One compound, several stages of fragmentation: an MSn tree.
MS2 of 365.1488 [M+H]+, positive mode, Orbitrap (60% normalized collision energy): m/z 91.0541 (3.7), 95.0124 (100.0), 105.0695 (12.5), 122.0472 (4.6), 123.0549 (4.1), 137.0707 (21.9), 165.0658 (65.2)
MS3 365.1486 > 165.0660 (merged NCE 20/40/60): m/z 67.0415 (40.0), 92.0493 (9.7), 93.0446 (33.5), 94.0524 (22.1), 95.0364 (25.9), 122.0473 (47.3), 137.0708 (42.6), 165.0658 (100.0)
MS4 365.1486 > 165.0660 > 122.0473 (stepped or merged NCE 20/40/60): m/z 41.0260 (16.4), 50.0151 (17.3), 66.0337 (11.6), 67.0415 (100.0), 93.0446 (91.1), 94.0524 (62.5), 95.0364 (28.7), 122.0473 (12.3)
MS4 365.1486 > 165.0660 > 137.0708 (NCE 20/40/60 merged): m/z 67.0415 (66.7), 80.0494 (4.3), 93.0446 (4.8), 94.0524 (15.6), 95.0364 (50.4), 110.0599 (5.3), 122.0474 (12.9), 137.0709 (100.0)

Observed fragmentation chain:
C21H21N2O4+ -(C13H12O2)-> C8H9N2O2+ -(C2H3O)-> C6H6N2O+
C21H21N2O4+ -(C13H12O2)-> C8H9N2O2+ -(CO)-> C7H9N2O+
{"formula": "C21H20N2O4", "smiles": "COc1ccc(NC(=O)CCc2ccccc2)cc1NC(=O)c1ccco1"}
